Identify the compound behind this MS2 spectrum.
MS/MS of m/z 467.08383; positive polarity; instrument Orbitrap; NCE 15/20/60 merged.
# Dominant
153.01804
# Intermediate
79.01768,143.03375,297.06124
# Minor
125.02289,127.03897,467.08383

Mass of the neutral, [M+H-H2O]+ basis: 467.08383 + 17.0033 = 484.0871 Da
Filtering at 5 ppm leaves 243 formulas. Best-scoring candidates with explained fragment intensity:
C18H25FO10S2 -0.4 ppm, 100%
C22H20N4O5S2 -0.8 ppm, 100%
C20H20O14 +3.7 ppm, 100%
Tied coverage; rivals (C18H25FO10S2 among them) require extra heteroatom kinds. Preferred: C20H20O14, +3.7 ppm, RDBE 11.
Fragment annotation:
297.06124 C13H13O8+, loss of C7H6O5
153.01804 C7H5O4+, loss of C13H14O9
143.03375 C6H7O4+, loss of C14H12O9
125.02289 C6H5O3+, loss of C14H14O10
79.01768 C5H3O+, loss of C15H16O12
Annotated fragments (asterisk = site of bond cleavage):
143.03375 *CC1OC(O)C(O)(C*)C1O
Metabolite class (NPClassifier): Shikimates and Phenylpropanoids; Phenolic acids (C6-C1)
Reported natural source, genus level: Hamamelis
The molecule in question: Hamamelitannin (C20H20O14), SMILES O=C(OCC1OC(O)C(O)(COC(=O)c2cc(O)c(O)c(O)c2)C1O)c1cc(O)c(O)c(O)c1.
